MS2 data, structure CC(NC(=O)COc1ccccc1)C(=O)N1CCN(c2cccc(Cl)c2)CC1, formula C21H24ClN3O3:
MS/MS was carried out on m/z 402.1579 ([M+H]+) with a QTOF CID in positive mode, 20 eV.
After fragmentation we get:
402.1585|14% [C21H25ClN3O3+]  206.0820|18% [C11H12NO3+]  197.0848|100% [C10H14ClN2+]  178.0871|46% [C10H12NO2+]
Collision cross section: 196.7
